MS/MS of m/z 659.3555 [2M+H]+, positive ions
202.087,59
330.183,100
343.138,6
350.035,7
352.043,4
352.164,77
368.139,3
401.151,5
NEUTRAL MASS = 329.1739
FORMULA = C18H23N3O3
FRAGMENTS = 330.183 C18H24N3O3+; 202.087 C12H12NO2+
SMILES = O=C1NCCCCC1NC(=O)c1cc(C)n(Cc2ccco2)c1C
INSTRUMENT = Bruker timsTOF Pro 2
COLLISION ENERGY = stepped 20/40/60 eV
CCS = 242.2
